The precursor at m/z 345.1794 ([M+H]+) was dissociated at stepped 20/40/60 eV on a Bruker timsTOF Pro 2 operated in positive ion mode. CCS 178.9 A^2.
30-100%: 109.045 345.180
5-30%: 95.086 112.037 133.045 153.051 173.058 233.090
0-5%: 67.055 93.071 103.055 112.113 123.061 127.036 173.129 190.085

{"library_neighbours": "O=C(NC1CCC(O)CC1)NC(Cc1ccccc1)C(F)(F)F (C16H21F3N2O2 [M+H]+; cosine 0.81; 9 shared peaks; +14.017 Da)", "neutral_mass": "344.1712", "formula": "C17H23F3N2O2", "fragments": "233.090 C10H12F3N2O+; 173.129 C8H17N2O2+; 173.058 C9H8F3+; 153.051 C9H7F2+; 133.045 C9H6F+; 112.113 C7H14N+; 112.037 C3H5F3N+; 95.086 C7H11+", "rdbe": "6", "groups": "alcohol; urea; benzene ring; trifluoromethyl", "smiles": "CC(NC(=O)NC1CCC(CO)CC1)(c1ccccc1)C(F)(F)F"}
